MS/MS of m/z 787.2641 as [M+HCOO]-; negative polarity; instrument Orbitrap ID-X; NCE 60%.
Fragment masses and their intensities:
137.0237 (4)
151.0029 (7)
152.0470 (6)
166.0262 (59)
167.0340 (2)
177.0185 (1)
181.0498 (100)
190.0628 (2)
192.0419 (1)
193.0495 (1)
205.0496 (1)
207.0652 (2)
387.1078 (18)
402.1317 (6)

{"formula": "C34H46O18", "np_class": "Shikimates and Phenylpropanoids; Lignans", "name": "Liriodendrin", "smiles": "COc1cc(C2OCC3C(c4cc(OC)c(OC5OC(CO)C(O)C(O)C5O)c(OC)c4)OCC23)cc(OC)c1OC1OC(CO)C(O)C(O)C1O", "reported_from": "Eleutherococcus senticosus, Viscum album, Kalopanax septemlobus and others"}
